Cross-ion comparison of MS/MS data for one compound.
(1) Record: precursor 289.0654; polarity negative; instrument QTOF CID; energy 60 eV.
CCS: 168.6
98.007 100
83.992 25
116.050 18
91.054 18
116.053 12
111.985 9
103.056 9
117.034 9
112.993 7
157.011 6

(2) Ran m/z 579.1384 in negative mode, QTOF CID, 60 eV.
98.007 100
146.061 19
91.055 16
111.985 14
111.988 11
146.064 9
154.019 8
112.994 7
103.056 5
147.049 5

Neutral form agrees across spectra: 290.0727 from 289.0654 as [M-H]-; 290.0728 from 579.1384 as [2M-H]-.
Which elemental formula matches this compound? C14H14N2O3S. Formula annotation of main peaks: from the [M-H]- precursor, 116.050 C8H6N-; 111.985 C4H2NOS-; 98.007 C4H4NS-; 91.054 C7H7-; 83.992 C3H2NS-. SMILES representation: O=C(O)C(Cc1ccccc1)NC(=O)c1cnc(C)s1.
